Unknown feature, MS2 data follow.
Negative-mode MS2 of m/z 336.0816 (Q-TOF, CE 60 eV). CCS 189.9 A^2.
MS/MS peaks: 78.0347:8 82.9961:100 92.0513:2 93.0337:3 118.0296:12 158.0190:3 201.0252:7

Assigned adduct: [M-H]-. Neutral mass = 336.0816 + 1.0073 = 337.0889 Da.
formula_candidates=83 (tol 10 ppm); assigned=C18H15N3O2S; error=+1.1 ppm; rdbe=13
Explained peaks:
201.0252 C11H7NOS-, loss of C7H7N2O
118.0296 C7H4NO-, loss of C11H10N2OS
82.9961 C4H3S-, loss of C14H11N3O2
78.0347 C5H4N-, loss of C13H10N2O2S
Fragments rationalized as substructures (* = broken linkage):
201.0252 *c1ccc(NC(=O)c2ccsc2)cc1
82.9961 *c1ccsc1
78.0347 *c1ccncc1
Hence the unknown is O=C(NCc1ccncc1)c1ccc(NC(=O)c2ccsc2)cc1, corresponding to C18H15N3O2S.
